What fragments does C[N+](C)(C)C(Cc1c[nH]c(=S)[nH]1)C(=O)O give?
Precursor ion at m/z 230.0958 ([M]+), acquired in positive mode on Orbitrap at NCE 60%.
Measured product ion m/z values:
m/z        intensidad asignación
143.027    6          C5H7N2OS+
127.032    86         C5H7N2S+
111.055    5
100.021    38
94.052     13
93.044     5
86.006     8
83.060     9
79.021     5
69.057     100        C4H7N+
68.049     73         C4H6N+
67.041     31         C4H5N+
60.081     56         C3H10N+
59.990     6
58.995     10
58.065     4          C3H8N+
56.049     8          C3H6N+
44.049     6          C2H6N+
42.034     11         C2H4N+
41.038     9          C3H5+
